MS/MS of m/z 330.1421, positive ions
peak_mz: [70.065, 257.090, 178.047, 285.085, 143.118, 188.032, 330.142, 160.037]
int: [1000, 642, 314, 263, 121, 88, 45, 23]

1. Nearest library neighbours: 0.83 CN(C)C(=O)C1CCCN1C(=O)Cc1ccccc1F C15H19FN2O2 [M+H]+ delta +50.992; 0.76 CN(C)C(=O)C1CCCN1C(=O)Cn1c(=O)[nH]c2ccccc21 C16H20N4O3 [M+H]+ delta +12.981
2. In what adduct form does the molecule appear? [M+H]+
3. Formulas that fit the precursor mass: C13H15N9O2 (-0.1 ppm), C15H18F3N3O2 (-0.9 ppm), C11H28N3O2PS2 (-3.7 ppm), C12H19N5O6 (+3.9 ppm), C12H19F4N3O3 (-4.3 ppm); 25 CHNOPSFCl formulas within 5 ppm
4. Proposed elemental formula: C15H18F3N3O2
5. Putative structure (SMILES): CN(C)C(=O)C1CCCN1C(=O)Cc1cccc(C(F)(F)F)n1
6. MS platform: Orbitrap ID-X
7. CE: merged NCE 15/20/30/60
